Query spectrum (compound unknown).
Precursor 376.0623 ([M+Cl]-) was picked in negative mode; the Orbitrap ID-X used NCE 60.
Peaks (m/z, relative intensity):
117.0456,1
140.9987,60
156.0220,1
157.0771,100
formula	C18H16ClN3O2
class	Organoheterocyclic compounds > Quinolines and derivatives
smiles	COc1ccc(Cl)cc1NC(=O)Nc1cc(C)nc2ccccc12
